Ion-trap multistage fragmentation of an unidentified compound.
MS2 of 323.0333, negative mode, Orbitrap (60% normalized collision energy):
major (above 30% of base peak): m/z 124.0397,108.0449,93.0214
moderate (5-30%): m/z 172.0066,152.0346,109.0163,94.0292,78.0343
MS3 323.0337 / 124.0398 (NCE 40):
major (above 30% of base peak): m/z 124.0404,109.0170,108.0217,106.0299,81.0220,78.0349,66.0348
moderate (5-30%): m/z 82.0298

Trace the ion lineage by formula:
C13H11N2O6S-, minus C7H5NO4S gives C6H6NO2-
Q: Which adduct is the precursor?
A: [M-H]-
Q: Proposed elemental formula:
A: C13H12N2O6S
Q: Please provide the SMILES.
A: COc1cncc(S(=O)(=O)Nc2ccc(C(=O)O)cc2O)c1
